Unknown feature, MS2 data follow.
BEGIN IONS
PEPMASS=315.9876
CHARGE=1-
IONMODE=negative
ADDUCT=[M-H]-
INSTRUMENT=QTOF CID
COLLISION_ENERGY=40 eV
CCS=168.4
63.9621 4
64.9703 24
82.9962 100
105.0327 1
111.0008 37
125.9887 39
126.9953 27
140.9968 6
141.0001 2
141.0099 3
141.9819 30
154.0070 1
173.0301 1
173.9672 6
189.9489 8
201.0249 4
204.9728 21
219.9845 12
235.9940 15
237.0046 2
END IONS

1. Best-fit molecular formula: C12H12ClNO3S2
2. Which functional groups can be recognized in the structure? methoxy, sulfonamide, benzene ring, thiophene, aryl chloride
3. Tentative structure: COc1cc(S(=O)(=O)NCc2cccs2)ccc1Cl
